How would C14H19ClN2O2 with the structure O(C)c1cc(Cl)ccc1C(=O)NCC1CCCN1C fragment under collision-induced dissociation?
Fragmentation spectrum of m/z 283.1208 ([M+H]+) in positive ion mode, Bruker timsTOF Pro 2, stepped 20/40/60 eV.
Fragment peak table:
283.121	999
169.006	917
153.982	55
125.987	283
111.000	214
98.097	563
97.992	32
96.081	22
84.081	54
77.039	61
75.023	41
70.065	80
